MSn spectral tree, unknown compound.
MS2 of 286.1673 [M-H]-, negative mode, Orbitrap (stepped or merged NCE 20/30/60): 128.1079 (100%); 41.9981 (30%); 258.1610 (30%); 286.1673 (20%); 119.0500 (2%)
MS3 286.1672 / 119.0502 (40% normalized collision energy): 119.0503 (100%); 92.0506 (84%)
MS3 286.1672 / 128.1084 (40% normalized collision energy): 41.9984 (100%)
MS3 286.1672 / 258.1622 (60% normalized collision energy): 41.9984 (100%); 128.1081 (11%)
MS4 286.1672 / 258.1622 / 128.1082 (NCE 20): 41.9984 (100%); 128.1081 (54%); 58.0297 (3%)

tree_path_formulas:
C15H20N5O-, minus C7H13N5 gives C8H7O-
C15H20N5O-, minus C8H6N4 gives C7H14NO-
C15H20N5O-, minus N2 gives C15H20N3O-, minus C8H6N2 gives C7H14NO-
What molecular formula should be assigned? C15H21N5O
Give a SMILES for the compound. CCCC(C)CC(=O)NCc1ccc(-c2nn[nH]n2)cc1
